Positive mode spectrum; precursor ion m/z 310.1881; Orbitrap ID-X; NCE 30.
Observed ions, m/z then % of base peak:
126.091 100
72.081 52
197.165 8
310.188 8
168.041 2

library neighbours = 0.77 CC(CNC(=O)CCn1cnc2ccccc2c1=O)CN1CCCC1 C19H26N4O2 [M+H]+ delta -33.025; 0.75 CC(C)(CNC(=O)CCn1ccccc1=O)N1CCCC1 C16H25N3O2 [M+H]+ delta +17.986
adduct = [M+H]+
neutral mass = 309.1801
formula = C14H23N5O3
fragments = 197.165 C11H21N2O+; 126.091 C7H12NO+; 72.081 C4H10N+
smiles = N1(C(C)(C)CNC(=O)CCn2cc([N+](=O)[O-])cn2)CCCC1
